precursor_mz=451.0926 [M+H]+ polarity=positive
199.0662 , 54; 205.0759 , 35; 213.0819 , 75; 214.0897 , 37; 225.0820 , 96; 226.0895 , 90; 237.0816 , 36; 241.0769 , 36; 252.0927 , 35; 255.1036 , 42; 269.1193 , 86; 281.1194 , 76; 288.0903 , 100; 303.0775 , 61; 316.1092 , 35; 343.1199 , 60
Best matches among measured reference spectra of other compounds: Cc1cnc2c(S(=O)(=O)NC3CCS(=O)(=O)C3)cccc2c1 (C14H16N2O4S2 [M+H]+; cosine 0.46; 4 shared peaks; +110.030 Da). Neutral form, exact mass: 450.0853. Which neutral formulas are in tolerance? C17H16FN6O6P (+0.1 ppm), C20H15N6O5P (+2.6 ppm), C17H20ClF5O6 (-3.4 ppm); 187 CHNOPSFCl formulas within 5 ppm. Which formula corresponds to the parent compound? C17H16FN6O6P. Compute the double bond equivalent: 13. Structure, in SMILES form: Cn1nnc(-c2ccc(-c3ccc(N4CC(COP(=O)(O)O)OC4=O)cc3F)cn2)n1. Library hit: Tedizolid phosphate. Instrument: Orbitrap ID-X. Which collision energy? 60% (normalized).
